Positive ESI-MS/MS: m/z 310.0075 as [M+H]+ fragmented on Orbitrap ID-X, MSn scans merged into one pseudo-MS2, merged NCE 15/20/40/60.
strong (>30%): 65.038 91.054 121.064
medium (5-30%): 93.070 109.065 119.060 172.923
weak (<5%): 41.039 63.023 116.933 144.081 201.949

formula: C13H12BrNO3
precursor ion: C13H13BrNO3+
rdbe: 8
smiles: O(C)c1ccccc1CNC(=O)c1ccc(Br)o1
name: 5-bromo-N-(2-methoxybenzyl)-2-furamide
